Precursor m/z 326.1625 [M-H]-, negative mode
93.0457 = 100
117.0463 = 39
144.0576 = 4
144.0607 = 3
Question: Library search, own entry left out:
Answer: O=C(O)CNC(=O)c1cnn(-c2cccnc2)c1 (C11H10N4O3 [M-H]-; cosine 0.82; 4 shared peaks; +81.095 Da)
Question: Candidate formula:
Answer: C17H21N5O2
Question: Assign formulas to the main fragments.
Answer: 144.0576 C8H6N3-, 93.0457 C5H5N2-
Question: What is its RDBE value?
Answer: 10
Question: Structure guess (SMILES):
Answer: CC(=O)N1CCC(NC(=O)c2cnn(-c3ccncc3)c2)CC1C
Question: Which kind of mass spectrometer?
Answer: Bruker timsTOF Pro 2
Question: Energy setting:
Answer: 60 eV
Question: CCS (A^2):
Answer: 185.8
